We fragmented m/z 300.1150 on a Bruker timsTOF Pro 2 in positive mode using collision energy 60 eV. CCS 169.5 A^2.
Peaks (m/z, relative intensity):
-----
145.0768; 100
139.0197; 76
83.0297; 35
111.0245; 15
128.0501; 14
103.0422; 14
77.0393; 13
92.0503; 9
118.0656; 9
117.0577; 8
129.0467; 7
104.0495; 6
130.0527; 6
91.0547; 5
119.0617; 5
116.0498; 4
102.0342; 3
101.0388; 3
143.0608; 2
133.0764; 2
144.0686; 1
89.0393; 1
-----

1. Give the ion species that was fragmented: [M+H]+
2. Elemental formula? C16H14FN3O2
3. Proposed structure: Cn1c(CNC(=O)c2ccc(O)cc2F)nc2ccccc21
4. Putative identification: 2-fluoro-4-hydroxy-N-[(1-methyl-1H-1,3-benzodiazol-2-yl)methyl]benzamide
